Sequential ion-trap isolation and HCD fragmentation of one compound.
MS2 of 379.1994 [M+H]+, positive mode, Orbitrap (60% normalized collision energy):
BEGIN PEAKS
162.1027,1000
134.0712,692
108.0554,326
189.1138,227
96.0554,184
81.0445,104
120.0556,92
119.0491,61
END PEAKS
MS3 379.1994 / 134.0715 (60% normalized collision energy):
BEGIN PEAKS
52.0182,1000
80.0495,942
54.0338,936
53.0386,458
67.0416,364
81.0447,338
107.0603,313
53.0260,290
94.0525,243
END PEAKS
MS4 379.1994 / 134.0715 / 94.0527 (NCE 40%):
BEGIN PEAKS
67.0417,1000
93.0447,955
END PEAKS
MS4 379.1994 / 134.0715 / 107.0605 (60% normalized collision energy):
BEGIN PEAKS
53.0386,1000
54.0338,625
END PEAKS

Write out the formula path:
C19H23N8O+, minus C12H15N5O gives C7H8N3+, minus C2H2N gives C5H6N2+
C19H23N8O+, minus C12H15N5O gives C7H8N3+, minus CHN gives C6H7N2+
Which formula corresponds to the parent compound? C19H22N8O. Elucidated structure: Cc1ccc(-c2nnn(CC(=O)NC3CCCN(c4cccnn4)C3)n2)cc1. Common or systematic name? 2-[5-(4-methylphenyl)-2H-1,2,3,4-tetrazol-2-yl]-N-[1-(pyridazin-3-yl)piperidin-3-yl]acetamide.
